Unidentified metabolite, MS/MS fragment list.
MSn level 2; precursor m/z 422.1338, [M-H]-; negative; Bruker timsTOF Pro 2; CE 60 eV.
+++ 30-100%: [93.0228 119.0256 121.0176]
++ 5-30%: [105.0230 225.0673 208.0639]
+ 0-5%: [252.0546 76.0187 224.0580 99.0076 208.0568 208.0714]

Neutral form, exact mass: 423.1406. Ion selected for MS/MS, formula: C20H19F3N3O4-. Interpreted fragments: 225.0673 C13H9N2O2-, 119.0256 C6H3N2O-. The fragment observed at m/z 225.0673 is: C13H9N2O2-. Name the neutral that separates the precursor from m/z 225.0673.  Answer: C7H10F3NO2. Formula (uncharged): C20H20F3N3O4. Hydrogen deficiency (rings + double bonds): 11. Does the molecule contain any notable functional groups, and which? amide; benzene ring; pyridine; morpholine; trifluoromethyl. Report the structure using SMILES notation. O=C(NC(C(=O)N1CCOCC1)c1ccccc1)c1ccc(OCC(F)(F)F)nc1.
